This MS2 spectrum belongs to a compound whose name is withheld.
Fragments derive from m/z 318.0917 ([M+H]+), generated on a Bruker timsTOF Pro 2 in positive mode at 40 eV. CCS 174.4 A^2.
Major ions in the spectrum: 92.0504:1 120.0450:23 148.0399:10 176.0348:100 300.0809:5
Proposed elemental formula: C15H15N3O3S
Functional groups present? amide, benzene ring, thiazole
Identify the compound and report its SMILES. O=c1oc2c(C(=O)Nc3nc(CCC)cs3)cccc2n1C
Can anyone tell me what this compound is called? 3-methyl-2-oxo-N-(4-propyl-1,3-thiazol-2-yl)-2,3-dihydro-1,3-benzoxazole-7-carboxamide
